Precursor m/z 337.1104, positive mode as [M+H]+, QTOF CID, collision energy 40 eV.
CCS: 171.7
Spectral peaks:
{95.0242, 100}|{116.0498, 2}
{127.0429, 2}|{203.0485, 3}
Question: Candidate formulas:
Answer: C18H13FN4O2 (+2.6 ppm), C14H18F2O7 (+3.2 ppm), C13H21F5S2 (+7.9 ppm); 84 CHNOPSFCl formulas within 10 ppm
Question: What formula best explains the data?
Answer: C18H13FN4O2
Question: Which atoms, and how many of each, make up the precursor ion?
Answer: C18H14FN4O2+
Question: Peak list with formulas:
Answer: 95.0242 C4H3N2O+
Question: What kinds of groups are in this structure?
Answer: amide, nitrile, benzene ring, pyrazole, aryl fluoride
Question: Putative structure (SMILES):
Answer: N#Cc1cccc(COc2ccc(NC(=O)c3cc[nH]n3)cc2F)c1
